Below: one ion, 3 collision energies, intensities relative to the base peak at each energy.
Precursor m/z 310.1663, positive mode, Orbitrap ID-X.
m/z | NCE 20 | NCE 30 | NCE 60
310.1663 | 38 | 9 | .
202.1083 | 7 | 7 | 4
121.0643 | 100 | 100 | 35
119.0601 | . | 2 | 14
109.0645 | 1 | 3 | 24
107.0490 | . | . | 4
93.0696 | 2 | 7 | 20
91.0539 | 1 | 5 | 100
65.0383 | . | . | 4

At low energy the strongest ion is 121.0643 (C8H9O+), but at high energy 91.0539 (C7H7+) outgrows it.
Q: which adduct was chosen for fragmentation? [M+H]+. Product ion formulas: 121.0643 C8H9O+, 109.0645 C7H9O+, 93.0696 C7H9+, 91.0539 C7H7+. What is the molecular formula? C17H19N5O. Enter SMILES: c1ccc(CNc2cc(-n3nc(C)cc3C)ncn2)c(OC)c1. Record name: 6-(3,5-dimethyl-1H-pyrazol-1-yl)-N-[(2-methoxyphenyl)methyl]pyrimidin-4-amine.
